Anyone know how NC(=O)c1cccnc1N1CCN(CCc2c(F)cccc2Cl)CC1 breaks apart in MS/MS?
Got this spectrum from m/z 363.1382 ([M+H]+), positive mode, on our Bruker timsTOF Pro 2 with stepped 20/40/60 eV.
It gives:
137.016 8
147.056 40 C8H7N2O+
157.022 40 C8H7ClF+
161.072 21
164.083 11 C8H10N3O+
212.064 20 C11H12ClFN+
346.112 34 C18H18ClFN3O+
363.139 100 C18H21ClFN4O+
CCS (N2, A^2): 178.9
